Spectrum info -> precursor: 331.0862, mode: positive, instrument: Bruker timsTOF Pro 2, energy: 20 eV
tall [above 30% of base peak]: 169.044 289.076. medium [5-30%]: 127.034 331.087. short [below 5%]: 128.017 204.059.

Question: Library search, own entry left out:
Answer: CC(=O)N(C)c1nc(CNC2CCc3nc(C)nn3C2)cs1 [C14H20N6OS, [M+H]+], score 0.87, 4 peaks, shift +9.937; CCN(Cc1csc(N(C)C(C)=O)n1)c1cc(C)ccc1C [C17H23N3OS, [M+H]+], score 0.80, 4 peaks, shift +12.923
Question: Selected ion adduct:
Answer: [M+H]+
Question: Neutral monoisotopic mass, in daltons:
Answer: 330.0787
Question: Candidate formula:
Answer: C15H14N4O3S
Question: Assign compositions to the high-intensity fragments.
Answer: 289.076 C13H13N4O2S+; 169.044 C7H9N2OS+; 127.034 C5H7N2S+
Question: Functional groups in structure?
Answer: amide, benzene ring, thiazole
Question: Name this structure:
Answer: N-methyl-N-{4-[(5-oxo-3-phenyl-4,5-dihydro-1,2,4-oxadiazol-4-yl)methyl]-1,3-thiazol-2-yl}acetamide
Question: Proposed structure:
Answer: CC(=O)N(C)c1nc(Cn2c(-c3ccccc3)noc2=O)cs1
